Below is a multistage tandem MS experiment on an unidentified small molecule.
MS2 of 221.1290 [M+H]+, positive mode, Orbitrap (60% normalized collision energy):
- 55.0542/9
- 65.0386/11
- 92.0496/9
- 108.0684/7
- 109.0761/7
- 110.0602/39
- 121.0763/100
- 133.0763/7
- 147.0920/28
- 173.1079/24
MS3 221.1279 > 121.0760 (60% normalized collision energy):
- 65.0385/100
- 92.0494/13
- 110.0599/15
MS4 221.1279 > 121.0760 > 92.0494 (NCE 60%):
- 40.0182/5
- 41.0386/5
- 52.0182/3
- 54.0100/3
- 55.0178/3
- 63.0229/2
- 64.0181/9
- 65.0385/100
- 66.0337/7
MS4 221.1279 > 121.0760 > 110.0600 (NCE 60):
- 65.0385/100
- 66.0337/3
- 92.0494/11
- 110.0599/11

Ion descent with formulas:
C12H17N2O2+ -(C5H8O2)-> C7H9N2+ -(CH3N)-> C6H6N+
Formula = C12H16N2O2
Smiles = Cc1ccc(N2CCC(C(=O)O)CC2)nc1
